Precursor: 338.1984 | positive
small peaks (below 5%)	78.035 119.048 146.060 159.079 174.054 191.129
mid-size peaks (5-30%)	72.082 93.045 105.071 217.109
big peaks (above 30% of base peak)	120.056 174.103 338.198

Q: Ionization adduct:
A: [M+H]+
Q: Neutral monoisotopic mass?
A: 337.1903
Q: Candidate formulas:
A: C16H24FN5O2 (-0.8 ppm), C19H23N5O (+2.6 ppm), C18H28ClN3O (-2.9 ppm); 22 CHNOPSFCl formulas within 10 ppm
Q: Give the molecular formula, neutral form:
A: C19H23N5O
Q: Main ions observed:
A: 217.109 C11H13N4O+; 191.129 C10H15N4+; 174.103 C10H12N3+; 146.060 C9H8NO+; 120.056 C6H6N3+; 105.071 C8H9+; 93.045 C5H5N2+; 72.082 C4H10N+
Q: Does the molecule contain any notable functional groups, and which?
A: urea, benzene ring, pyridine
Q: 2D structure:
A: Cc1ccc(CNC(=O)NC(c2nnc3ccccn23)C(C)C)cc1
Q: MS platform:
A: Bruker timsTOF Pro 2
Q: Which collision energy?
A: stepped 20/40/60 eV
Q: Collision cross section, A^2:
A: 183.6
